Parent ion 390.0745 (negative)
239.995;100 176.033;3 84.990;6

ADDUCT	[M-H]-
CANDIDATE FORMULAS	C15H16F3N3O4S (+1.1 ppm), C15H14ClF4N5O (-1.3 ppm), C12H17F4N3O5S (-1.9 ppm), C9H18F5N3O6S (-4.8 ppm), C10H23ClN5O5PS (-7.2 ppm); 170 CHNOPSFCl formulas within 10 ppm
FORMULA	C15H16F3N3O4S
FRAGMENTS	239.995 C7H5F3NO3S-; 84.990 CF3O-
GROUPS	amide; sulfonamide; benzene ring; trifluoromethyl
NAME	1-methyl-N-{2-[4-(trifluoromethoxy)benzenesulfonamido]ethyl}-1H-pyrrole-2-carboxamide
SMILES	Cn1cccc1C(=O)NCCNS(=O)(=O)c1ccc(OC(F)(F)F)cc1
INSTRUMENT	Bruker timsTOF Pro 2
COLLISION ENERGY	40 eV
CCS	183.2
